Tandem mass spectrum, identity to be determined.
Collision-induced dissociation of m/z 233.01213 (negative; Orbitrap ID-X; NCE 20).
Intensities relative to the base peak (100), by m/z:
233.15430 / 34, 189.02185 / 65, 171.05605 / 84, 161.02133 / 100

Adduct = [M-H]-
Neutral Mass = 234.0196
Precursor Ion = C11H6ClN2O2-
Fragments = 189.02185 C10H6ClN2-
Neutral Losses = CO2 (carbon dioxide) to 189.02185
Formula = C11H7ClN2O2
Rdbe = 9
Groups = carboxylic acid; benzene ring; pyrimidine; aryl chloride
Smiles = Clc1ccccc1-c1cc(C(=O)O)ncn1
